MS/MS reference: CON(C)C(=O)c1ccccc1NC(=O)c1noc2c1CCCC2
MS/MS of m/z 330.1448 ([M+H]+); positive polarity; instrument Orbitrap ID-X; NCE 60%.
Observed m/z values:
148.0390 26
146.0234 100
120.0441 38
94.0648 23
92.0491 16
90.0335 26
67.0539 15
55.0176 95
